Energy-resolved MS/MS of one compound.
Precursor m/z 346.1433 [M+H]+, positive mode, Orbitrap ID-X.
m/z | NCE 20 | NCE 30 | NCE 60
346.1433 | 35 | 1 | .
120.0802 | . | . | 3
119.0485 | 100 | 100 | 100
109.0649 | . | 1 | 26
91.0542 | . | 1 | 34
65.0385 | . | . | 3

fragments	119.0485 C8H7O+; 109.0649 C7H9O+; 91.0542 C7H7+
formula	C22H19NO3
smiles	c1ccc(C(=O)Oc2cccc(NC(=O)c3cccc(C)c3)c2)cc1C
name	3-[(3-methylbenzoyl)amino]phenyl 3-methylbenzoate
